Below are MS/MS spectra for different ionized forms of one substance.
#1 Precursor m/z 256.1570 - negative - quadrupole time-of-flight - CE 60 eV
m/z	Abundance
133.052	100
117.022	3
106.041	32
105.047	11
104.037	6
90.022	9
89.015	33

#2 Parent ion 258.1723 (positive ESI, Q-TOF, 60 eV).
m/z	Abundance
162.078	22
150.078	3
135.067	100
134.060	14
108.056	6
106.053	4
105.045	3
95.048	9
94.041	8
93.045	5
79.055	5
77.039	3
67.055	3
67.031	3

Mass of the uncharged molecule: 257.1643 from 256.1570 as [M-H]-; 257.1650 from 258.1723 as [M+H]+.
formula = C14H19N5
fragments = from the [M-H]- precursor, 133.052 C6H5N4-; 117.022 C5HN4-
name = N-[2-(cyclohex-1-en-1-yl)ethyl]-3-methyl-[1,2,4]triazolo[4,3-b]pyridazin-6-amine
smiles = Cc1nnc2ccc(NCCC3=CCCCC3)nn12
